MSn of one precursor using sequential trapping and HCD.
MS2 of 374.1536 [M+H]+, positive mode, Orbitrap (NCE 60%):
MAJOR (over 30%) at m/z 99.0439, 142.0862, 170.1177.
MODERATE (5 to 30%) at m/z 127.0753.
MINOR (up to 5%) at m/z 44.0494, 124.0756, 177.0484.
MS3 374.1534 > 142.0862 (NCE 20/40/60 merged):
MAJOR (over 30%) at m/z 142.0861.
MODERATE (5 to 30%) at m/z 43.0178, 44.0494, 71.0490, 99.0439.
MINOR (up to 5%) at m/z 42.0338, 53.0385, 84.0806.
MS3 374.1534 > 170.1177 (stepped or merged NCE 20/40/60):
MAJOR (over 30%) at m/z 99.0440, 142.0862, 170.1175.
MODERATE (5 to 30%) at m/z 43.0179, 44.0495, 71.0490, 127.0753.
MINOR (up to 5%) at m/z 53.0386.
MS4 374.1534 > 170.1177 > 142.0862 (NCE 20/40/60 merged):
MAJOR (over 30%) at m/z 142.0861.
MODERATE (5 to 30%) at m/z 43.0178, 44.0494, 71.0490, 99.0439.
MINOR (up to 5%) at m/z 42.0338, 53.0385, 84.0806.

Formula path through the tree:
C19H24N3O3S+ -(C12H12N2OS)-> C7H12NO2+
C19H24N3O3S+ -(C10H8N2OS)-> C9H16NO2+ -(C2H4)-> C7H12NO2+
1. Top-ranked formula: C19H23N3O3S
2. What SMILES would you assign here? CCOC(=O)C1CCCN(CC(=O)Nc2nc(-c3ccccc3)cs2)C1
